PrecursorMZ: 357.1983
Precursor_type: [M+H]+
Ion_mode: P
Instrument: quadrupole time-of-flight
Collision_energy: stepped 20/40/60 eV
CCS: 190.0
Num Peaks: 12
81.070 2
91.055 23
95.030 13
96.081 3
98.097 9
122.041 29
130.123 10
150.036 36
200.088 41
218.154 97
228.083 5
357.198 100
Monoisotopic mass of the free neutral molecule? 356.1900. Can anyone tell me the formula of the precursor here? C21H26FN2O2+. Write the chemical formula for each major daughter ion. 218.154 C14H20NO+, 200.088 C13H11FN+, 150.036 C8H5FNO+, 130.123 C7H16NO+, 122.041 C7H5FN+, 98.097 C6H12N+, 95.030 C6H4F+, 91.055 C7H7+. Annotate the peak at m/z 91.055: C7H7+. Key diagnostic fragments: 91.055 = benzyl/tropylium. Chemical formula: C21H25FN2O2. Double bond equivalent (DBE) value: 10. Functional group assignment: amide, methoxy, tertiary amine, benzene ring, piperidine, aryl fluoride. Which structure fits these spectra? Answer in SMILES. c1cc(NC(=O)C(c2ccccc2)N2CCC(COC)CC2)ccc1F.
